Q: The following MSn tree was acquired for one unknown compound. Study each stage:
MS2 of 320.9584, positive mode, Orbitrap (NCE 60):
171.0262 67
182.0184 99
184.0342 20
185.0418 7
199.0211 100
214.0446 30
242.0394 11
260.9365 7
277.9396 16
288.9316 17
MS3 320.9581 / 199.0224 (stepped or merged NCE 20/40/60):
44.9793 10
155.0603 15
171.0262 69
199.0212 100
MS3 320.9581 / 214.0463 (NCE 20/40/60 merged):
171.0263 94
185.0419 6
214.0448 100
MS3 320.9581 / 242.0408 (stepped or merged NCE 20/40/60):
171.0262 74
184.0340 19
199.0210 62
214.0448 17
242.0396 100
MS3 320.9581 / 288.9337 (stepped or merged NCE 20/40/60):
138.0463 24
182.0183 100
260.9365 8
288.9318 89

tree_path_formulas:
C14H10BrO2S+, minus C2H3BrO gives C12H7OS+
C14H10BrO2S+, minus CBrO gives C13H10OS+
C14H10BrO2S+, minus Br gives C14H10O2S+
C14H10BrO2S+, minus CH4O gives C13H6BrOS+
1. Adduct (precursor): [M+H]+
2. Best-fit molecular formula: C14H9BrO2S
3. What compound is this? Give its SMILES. COc1cc2ccccc2c(=O)c2cc(Br)sc12
4. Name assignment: 2-Bromo-10-methoxy-1-thiabenzo[f]azulen-4-one
